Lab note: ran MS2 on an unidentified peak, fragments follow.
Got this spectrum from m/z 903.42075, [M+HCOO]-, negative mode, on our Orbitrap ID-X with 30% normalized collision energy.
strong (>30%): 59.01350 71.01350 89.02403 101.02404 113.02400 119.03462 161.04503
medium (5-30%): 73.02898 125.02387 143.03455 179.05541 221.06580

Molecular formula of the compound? C42H66O18
Molecule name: Thevetin B
Structure, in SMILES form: COC1C(O)C(OC2CCC3(C)C(CCC4C3CCC3(C)C(C5=CC(=O)OC5)CCC43O)C2)OC(C)C1OC1OC(COC2OC(CO)C(O)C(O)C2O)C(O)C(O)C1O
What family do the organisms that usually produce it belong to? Apocynaceae
